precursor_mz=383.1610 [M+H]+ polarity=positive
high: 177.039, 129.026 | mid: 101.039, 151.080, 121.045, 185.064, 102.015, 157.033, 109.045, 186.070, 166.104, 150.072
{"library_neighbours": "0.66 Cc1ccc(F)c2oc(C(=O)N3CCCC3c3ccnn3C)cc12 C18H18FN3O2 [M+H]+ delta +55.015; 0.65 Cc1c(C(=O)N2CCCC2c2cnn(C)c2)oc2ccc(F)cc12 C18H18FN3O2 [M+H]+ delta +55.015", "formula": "C17H18F4N6", "fragments": "185.064 C7H7F2N4+; 121.045 C8H6F+; 101.039 C8H5+", "diagnostic_ions": "109.045 = fluorobenzyl", "groups": "tertiary amine; benzene ring; pyrimidine; trifluoromethyl; aryl fluoride", "smiles": "Cc1cc(NCC(c2ccc(F)cc2)N(C)C)n2nc(C(F)(F)F)nc2n1", "instrument": "Bruker timsTOF Pro 2", "collision_energy": "60 eV", "ccs": "189.7"}
